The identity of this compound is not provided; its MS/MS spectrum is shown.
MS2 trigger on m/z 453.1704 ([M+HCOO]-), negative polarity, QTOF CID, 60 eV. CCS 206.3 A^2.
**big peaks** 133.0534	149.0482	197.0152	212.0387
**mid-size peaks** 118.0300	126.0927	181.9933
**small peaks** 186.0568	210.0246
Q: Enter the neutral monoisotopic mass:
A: 408.1719
Q: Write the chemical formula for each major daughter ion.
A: 212.0387 C9H10NO3S-, 149.0482 C8H7NO2-, 133.0534 C8H7NO-
Q: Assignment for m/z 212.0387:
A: C9H10NO3S-
Q: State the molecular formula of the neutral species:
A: C20H28N2O5S
Q: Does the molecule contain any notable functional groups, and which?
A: amide; benzene ring
Q: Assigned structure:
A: CC(CC(=O)N1CCOc2ccc(S(C)(=O)=O)cc21)NC(=O)C1CCCCC1
